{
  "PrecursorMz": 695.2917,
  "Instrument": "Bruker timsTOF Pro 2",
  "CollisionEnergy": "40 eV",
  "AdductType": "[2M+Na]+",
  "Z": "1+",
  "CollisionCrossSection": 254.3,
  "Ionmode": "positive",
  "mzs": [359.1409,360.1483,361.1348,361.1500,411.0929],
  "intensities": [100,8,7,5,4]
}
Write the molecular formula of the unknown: C17H24N2O3S
